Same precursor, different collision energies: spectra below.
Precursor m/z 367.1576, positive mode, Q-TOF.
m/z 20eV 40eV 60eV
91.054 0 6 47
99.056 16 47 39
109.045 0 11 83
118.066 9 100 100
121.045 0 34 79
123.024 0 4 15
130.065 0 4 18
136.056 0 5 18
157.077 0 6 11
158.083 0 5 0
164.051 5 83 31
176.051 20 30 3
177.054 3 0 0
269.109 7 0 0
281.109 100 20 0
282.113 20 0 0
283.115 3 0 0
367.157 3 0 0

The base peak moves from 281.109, C17H14FN2O+, at the lowest energy to 118.066, C8H8N+, at the highest.
What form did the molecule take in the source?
[M+H]+
Key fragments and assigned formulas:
281.109 C17H14FN2O+, 176.051 C10H7FNO+, 164.051 C9H7FNO+, 157.077 C10H9N2+, 136.056 C8H7FN+, 130.065 C9H8N+, 118.066 C8H8N+, 109.045 C7H6F+
Formula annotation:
C20H19FN4O2
Structure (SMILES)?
C1CNC(=O)N1Cc1ccccc1NCc1ncc(-c2cccc(F)c2)o1
